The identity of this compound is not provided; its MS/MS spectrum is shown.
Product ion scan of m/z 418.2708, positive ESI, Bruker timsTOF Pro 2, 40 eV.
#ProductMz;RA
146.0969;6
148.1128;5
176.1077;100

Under [M+H]+, neutral M equals 418.2708 - 1.0073 = 417.2635 Da.
Of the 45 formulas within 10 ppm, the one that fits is C23H35N3O4 (+1.8 ppm, RDBE 8).
Fragment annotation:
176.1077 C11H14NO+, loss of C12H22N2O3
148.1128 C10H14N+, loss of C13H22N2O4
146.0969 C10H12N+, loss of C13H24N2O4
Substructure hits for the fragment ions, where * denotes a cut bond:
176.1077 *Cc1ccccc1N1CCOCC1
Spectrum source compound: CN(Cc1ccccc1N1CCOCC1)C(=O)C1CCCN(C(=O)OC(C)(C)C)C1, C23H35N3O4.
